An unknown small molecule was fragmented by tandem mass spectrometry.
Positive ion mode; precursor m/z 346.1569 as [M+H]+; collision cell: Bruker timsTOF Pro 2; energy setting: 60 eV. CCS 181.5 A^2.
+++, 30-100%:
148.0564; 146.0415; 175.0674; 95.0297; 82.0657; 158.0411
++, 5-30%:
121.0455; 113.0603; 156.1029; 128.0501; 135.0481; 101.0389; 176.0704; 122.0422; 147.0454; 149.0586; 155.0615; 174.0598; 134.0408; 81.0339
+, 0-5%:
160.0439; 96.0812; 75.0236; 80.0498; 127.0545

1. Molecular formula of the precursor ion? C18H21FN3O3+
2. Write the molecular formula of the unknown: C18H20FN3O3
3. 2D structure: COC(=O)C1CCN(C(=O)Cn2ccc(-c3ccc(F)cc3)n2)CC1
